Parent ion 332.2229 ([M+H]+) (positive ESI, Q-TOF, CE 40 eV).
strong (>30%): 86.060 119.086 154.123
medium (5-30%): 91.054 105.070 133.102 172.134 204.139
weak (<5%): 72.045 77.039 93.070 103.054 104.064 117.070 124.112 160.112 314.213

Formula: C20H29NO3
Smiles: CCc1ccc(CCC(=O)N2CCOCC2C2CCCC2O)cc1
